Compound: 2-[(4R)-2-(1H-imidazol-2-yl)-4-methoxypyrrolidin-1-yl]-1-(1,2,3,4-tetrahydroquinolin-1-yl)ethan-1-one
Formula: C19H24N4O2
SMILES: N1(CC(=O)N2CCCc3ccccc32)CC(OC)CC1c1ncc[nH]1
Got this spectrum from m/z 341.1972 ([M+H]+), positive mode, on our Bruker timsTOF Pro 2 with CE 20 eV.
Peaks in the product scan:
80.0492:2 180.1136:37 208.1085:13 241.1339:18 273.1603:100 341.1980:64
